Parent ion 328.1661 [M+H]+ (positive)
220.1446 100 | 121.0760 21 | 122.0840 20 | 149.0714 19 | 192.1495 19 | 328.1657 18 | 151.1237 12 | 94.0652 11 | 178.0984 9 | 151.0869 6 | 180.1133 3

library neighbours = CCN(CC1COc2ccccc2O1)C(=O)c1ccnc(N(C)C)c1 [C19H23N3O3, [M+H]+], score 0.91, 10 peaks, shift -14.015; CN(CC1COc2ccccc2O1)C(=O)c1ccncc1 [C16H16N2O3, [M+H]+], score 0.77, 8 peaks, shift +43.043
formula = C18H21N3O3
smiles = CN(CC1COc2ccccc2O1)C(=O)c1ccnc(N(C)C)c1
instrument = Bruker timsTOF Pro 2
collision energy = 40 eV
ccs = 172.5
